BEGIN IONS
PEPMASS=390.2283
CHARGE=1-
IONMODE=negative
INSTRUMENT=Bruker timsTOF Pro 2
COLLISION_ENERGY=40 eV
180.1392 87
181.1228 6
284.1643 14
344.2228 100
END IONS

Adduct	[M+HCOO]-
Neutral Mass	345.2304
Precursor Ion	C22H32NO5-
Fragments	344.2228 C21H30NO3-, 284.1643 C18H22NO2-, 180.1392 C11H18NO-
Neutral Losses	CH2O2 (formic acid from the adduct) to 344.2228
Formula	C21H31NO3
Rdbe	7
Groups	amide, alcohol, methoxy, benzene ring
Smiles	COc1ccc(C(CCO)NC(=O)C2CCCC3CCCCC32)cc1
